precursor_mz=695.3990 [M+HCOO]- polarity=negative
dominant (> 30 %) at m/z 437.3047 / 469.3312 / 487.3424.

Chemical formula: C36H58O10
Classification: Terpene glycosides
SMILES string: CC1CCC2(C(=O)OC3OC(CO)C(O)C(O)C3O)CCC3(C)C(=CCC4C5(C)CCC(O)C(C)(CO)C5CCC43C)C2C1(C)O
Name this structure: Pedunculoside
MS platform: Orbitrap ID-X
Which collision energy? NCE 60
